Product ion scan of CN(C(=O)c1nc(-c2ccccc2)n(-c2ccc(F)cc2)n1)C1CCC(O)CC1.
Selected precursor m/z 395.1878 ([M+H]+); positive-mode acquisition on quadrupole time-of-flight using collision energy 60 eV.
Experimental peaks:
#m/z  Abundance  Annotation
83.030  20
95.030  26  C6H4F+
107.030  13
123.036  8
129.045  10
135.036  100
163.031  4
266.073  45  C15H9FN3O+
279.105  13  C16H12FN4+
284.084  6  C15H11FN3O2+
